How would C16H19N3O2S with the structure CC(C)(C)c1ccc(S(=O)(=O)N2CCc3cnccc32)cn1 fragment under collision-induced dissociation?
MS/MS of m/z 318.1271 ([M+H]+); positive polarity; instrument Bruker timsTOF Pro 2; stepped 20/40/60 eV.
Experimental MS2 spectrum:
LARGE | 93.058 119.061 318.128
SMALL | 92.050
